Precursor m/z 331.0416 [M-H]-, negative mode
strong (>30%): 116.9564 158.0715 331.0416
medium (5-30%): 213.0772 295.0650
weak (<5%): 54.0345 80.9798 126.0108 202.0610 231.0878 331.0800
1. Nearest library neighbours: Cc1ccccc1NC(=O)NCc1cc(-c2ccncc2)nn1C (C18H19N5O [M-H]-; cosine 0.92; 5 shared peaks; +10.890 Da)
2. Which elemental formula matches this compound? C15H13ClN4OS
3. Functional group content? amide, pyridine, thiophene, pyrazole, aryl chloride
4. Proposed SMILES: c1(CNC(=O)c2ccc(Cl)s2)cc(-c2ccncc2)nn1C
5. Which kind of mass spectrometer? Orbitrap ID-X
6. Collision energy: NCE 20
